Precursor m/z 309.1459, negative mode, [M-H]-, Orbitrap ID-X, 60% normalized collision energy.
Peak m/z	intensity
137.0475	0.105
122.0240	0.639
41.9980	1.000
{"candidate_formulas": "C15H22N2O5 (+1.0 ppm), C16H26N2S2 (-1.8 ppm), C16H18N6O (-3.3 ppm), C8H20ClFN10 (-4.3 ppm); 17 CHNOPSFCl formulas within 5 ppm", "formula": "C15H22N2O5", "fragments": "41.9980 CNO-", "rdbe": "6", "smiles": "COc1ccc(NC(=O)NCC2(O)CCOCC2)c(OC)c1"}
